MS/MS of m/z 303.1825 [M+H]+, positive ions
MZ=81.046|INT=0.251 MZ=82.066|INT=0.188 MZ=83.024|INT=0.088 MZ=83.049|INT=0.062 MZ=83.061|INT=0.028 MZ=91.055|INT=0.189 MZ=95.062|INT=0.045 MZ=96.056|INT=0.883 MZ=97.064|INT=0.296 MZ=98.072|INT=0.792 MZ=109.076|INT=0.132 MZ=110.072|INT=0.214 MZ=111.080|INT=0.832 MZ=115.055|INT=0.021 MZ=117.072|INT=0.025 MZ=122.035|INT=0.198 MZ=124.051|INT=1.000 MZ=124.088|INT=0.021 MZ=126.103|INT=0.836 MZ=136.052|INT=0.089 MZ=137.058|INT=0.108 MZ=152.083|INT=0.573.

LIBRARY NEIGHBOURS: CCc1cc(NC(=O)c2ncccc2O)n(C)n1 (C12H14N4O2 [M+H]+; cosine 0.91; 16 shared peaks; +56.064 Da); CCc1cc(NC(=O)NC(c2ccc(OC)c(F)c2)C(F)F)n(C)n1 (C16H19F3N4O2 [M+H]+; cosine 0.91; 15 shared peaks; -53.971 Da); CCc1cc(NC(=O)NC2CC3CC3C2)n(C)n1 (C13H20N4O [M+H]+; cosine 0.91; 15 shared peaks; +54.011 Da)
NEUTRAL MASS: 302.1743
CANDIDATE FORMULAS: C11H25F3N4S (+0.1 ppm), C16H22N4O2 (+3.1 ppm), C11H20F2N8 (-8.9 ppm); 17 CHNOPSFCl formulas within 10 ppm
FORMULA: C16H22N4O2
SMILES: CCc1cc(NC(=O)NC(CO)Cc2ccccc2)n(C)n1
INSTRUMENT: Bruker timsTOF Pro 2
COLLISION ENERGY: 60 eV
CCS: 176.2
